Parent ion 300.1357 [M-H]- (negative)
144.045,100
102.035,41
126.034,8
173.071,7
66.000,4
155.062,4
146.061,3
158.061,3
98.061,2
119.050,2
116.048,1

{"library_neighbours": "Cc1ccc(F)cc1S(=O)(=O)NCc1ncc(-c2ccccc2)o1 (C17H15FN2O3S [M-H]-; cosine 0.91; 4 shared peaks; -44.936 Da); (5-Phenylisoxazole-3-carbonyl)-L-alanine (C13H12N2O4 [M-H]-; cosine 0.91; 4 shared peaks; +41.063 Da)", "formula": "C16H19N3O3", "fragments": "173.071 C10H9N2O-, 155.062 C10H7N2-, 146.061 C9H8NO-, 144.045 C9H6NO-, 126.034 C9H4N-, 66.000 C3NO-", "groups": "amide; alcohol; secondary amine; benzene ring; piperidine", "smiles": "O=C(NCc1ncc(-c2ccccc2)o1)C1(O)CCCNC1", "name": "3-hydroxy-N-[(5-phenyl-1,3-oxazol-2-yl)methyl]piperidine-3-carboxamide", "instrument": "Bruker timsTOF Pro 2", "collision_energy": "40 eV", "ccs": "176.1"}
